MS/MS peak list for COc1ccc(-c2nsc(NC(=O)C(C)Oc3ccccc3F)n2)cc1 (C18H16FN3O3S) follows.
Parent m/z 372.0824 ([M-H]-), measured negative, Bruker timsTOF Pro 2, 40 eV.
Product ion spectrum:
dominant [>30%]: 95.024 111.025 [C6H4FO-] 135.036 159.056. intermediate [5-30%]: 207.058 245.026 260.049 [C12H10N3O2S-]. minor [<5%]: 133.040 143.061 300.060.
Collision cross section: 204.6
